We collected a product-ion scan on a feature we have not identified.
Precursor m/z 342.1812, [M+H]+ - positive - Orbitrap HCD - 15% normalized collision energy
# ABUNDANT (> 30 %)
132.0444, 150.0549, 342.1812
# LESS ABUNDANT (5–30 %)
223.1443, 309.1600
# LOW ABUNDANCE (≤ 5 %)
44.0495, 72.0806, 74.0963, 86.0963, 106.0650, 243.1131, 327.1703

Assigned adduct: [M+H]+. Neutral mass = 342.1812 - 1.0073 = 341.1739 Da.
A 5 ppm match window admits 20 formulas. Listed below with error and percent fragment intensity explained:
C19H23N3O3 -0.1 ppm, 100%
C14H24ClN7O +2.5 ppm, 100%
C13H24N7O2P +3.0 ppm, 94%
C16H24FN3O4 -3.4 ppm, 98%
Coverage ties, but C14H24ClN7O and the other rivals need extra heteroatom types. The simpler C19H23N3O3 is right (-0.1 ppm; RDBE 10).
Annotated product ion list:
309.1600 C19H21N2O2+, loss of H3NO
223.1443 C12H19N2O2+, loss of C7H5NO
150.0549 C8H8NO2+, loss of C11H16N2O
132.0444 C8H6NO+, loss of C11H18N2O2
86.0963 C5H12N+, loss of C14H12N2O3
The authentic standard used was Nexturastat A, C19H23N3O3, SMILES CCCCN(Cc1ccc(C(=O)NO)cc1)C(=O)Nc1ccccc1.
Isomers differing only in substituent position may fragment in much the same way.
